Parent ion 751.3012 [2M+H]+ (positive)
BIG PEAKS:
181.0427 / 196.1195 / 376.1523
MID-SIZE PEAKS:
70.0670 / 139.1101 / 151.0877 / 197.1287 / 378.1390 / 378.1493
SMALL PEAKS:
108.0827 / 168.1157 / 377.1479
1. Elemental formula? C18H22ClN5O2
2. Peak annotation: 70.0670 C4H8N+
3. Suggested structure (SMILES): Cc1c(C(=O)NC2CCCOc3c(Cl)cccc32)nnn1C1CCNC1
4. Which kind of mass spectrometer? Bruker timsTOF Pro 2
5. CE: 20/40/60 eV combined
6. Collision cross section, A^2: 255.6
